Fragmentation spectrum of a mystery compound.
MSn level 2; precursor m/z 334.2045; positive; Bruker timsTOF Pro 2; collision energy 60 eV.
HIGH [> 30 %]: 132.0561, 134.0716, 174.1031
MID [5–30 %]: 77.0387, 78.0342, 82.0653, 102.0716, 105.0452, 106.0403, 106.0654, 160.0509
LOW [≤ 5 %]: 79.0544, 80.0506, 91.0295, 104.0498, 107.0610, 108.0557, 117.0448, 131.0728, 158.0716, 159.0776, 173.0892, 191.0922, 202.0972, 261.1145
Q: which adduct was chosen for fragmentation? [M+H]+
Composition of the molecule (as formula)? C17H24FN5O
Give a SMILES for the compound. C(C)(C)n1ncc2c(C(=O)N3CC(F)CC3CNC)cc(C)nc21
